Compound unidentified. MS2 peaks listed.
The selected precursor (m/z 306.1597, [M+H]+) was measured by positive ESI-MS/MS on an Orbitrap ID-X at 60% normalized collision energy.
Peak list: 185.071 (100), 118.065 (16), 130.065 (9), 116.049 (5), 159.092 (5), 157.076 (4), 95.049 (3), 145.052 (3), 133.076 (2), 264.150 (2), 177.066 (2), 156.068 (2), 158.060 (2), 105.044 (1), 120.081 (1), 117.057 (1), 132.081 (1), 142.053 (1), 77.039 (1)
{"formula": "C19H19N3O", "smiles": "CCc1ccccc1NC(=O)c1cnn(-c2ccccc2)c1C"}
